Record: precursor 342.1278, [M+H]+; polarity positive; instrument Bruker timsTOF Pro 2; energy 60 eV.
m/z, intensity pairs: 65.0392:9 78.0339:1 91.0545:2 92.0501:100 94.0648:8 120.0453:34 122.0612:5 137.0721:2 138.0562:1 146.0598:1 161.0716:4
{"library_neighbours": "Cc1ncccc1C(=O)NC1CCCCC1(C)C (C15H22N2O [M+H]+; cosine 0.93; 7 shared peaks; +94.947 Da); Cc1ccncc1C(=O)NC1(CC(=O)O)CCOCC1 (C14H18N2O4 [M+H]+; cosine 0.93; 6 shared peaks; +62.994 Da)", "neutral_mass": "341.1198", "formula": "C18H19N3O2S", "precursor_ion": "C18H20N3O2S+", "smiles": "Cc1cccc(NC(=O)C2CSCN2C(=O)c2ccc(C)nc2)c1"}
